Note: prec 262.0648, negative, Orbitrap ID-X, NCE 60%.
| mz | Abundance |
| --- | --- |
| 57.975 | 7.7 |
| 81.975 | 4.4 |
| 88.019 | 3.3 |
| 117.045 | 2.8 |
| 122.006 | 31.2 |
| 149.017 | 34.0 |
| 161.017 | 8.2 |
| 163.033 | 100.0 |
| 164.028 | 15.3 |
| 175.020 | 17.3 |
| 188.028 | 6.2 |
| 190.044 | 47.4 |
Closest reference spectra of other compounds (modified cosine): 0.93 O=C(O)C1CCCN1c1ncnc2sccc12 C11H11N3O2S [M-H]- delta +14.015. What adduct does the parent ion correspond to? [M-H]-. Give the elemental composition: C12H13N3O2S. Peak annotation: 190.044 C9H8N3S-, 175.020 C8H5N3S-, 164.028 C7H6N3S-, 163.033 C8H7N2S-, 149.017 C7H5N2S-. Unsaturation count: 8. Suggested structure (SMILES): Cc1cc2c(N3CCCC3C(=O)O)ncnc2s1.
